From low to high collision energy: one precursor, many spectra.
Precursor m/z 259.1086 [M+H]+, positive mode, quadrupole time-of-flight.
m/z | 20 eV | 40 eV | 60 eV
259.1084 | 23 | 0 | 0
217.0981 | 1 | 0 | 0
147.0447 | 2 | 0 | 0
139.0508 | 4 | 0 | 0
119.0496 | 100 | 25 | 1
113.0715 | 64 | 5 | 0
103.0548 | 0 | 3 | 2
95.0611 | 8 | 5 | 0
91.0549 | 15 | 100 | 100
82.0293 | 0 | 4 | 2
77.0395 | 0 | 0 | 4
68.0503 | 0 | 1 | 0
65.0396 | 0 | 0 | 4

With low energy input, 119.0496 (C8H7O+) is the prominent product ion; with high energy input, 91.0549 (C7H7+) is.
Q: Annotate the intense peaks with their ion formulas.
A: 119.0496 C8H7O+, 113.0715 C5H9N2O+, 91.0549 C7H7+
Q: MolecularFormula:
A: C14H14N2O3
Q: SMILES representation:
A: C1N(C(=O)C2Cc3ccccc3O2)CC1(O)CC#N
Q: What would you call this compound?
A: 2-[1-(2,3-dihydro-1-benzofuran-2-carbonyl)-3-hydroxyazetidin-3-yl]acetonitrile
